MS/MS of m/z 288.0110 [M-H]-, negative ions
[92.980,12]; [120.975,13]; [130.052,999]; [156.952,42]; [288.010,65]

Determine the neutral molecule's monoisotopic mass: 289.0176. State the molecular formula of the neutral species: C11H12ClNO4S. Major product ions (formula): 156.952 C6H2ClOS-; 130.052 C5H8NO3-. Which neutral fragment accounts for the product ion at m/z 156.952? C5H9NO3. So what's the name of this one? 4-[2-(5-chlorothiophen-2-yl)acetyl]morpholine-2-carboxylic acid. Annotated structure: O=C(O)C1CN(C(=O)Cc2ccc(Cl)s2)CCO1. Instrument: Bruker timsTOF Pro 2. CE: 20/40/60 eV combined.
